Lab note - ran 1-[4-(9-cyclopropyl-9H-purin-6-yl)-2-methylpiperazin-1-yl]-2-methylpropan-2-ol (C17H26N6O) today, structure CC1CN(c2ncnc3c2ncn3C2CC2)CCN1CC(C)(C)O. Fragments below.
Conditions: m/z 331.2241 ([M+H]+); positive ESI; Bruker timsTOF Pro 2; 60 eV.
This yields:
<pre>
119.036 (157) (C5H3N4+)
132.056 (236)
135.067 (188)
159.067 (426) (C8H7N4+)
160.063 (908) (C7H6N5+)
162.078 (658) (C7H8N5+)
172.062 (164) (C8H6N5+)
174.080 (439) (C8H8N5+)
176.094 (300) (C8H10N5+)
186.078 (315) (C9H8N5+)
188.093 (177) (C9H10N5+)
200.094 (583) (C10H10N5+)
202.109 (999) (C10H12N5+)
242.141 (306) (C13H16N5+)
</pre>
